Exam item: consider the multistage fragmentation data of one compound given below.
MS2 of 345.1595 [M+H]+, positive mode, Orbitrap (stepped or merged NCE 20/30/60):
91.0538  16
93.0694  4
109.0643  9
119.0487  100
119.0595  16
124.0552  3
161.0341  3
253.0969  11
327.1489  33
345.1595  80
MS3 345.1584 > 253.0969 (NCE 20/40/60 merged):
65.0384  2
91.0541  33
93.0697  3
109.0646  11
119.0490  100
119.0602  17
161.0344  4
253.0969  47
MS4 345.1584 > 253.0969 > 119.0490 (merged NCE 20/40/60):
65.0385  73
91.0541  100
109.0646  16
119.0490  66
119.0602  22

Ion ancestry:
C22H21N2O2+ -(C7H8)-> C15H13N2O2+ -(C7H6N2O)-> C8H7O+
Question: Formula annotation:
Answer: C22H20N2O2
Question: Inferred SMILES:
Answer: c1cc(C(=O)Nc2cccc(NC(=O)c3ccc(C)cc3)c2)ccc1C
